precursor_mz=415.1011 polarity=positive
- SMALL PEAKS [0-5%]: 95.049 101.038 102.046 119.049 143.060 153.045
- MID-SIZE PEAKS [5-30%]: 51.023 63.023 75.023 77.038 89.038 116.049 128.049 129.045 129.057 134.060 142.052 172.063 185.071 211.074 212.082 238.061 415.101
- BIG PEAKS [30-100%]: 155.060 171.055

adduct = [M+H]+
candidate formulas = C20H13F3N4O3 (-0.4 ppm), C11H15F4N8O3P (-0.6 ppm), C21H18O9 (-3.0 ppm), C12H25F2O9PS (+3.2 ppm), C12H20FN4O9P (-3.3 ppm); 128 CHNOPSFCl formulas within 5 ppm
formula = C20H13F3N4O3
rdbe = 15
groups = amide, benzene ring, pyridine, trifluoromethyl
smiles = O=C(Cc1nnc(-c2ccc3ncccc3c2)o1)Nc1ccc(OC(F)(F)F)cc1
instrument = Orbitrap ID-X, MSn scans merged into one pseudo-MS2
collision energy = stepped or merged NCE 20/40/45/60
